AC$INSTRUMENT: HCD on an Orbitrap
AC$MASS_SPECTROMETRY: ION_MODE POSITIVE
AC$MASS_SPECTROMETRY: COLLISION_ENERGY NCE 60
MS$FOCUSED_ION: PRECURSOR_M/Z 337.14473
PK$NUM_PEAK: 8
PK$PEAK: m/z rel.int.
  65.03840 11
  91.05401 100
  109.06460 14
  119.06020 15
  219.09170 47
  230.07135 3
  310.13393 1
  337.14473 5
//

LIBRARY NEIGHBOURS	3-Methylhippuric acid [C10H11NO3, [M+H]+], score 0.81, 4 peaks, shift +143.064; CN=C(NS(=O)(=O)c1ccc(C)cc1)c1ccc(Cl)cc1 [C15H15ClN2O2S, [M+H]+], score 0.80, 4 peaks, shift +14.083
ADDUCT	[M+H]+
NEUTRAL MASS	336.1375
FORMULA	C22H16N4
PRECURSOR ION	C22H17N4+
FRAGMENTS	230.07135 C15H8N3+; 219.09170 C15H11N2+; 119.06020 C7H7N2+; 91.05401 C7H7+
GROUPS	benzene ring; imidazole
SMILES	Cc1ccc(-c2nnc(-n3cnc4ccccc43)c3ccccc23)cc1
